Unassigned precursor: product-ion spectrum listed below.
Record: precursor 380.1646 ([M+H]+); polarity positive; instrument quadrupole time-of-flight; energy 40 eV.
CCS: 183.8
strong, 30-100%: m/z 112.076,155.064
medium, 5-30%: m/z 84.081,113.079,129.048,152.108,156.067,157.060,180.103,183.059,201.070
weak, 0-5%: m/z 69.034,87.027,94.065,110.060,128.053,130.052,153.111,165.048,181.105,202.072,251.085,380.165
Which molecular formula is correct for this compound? C18H25N3O4S
Molecular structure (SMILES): Cc1nc(NC(=O)C(C)OC(=O)C2CCN(C(=O)C3CC3)CC2)sc1C
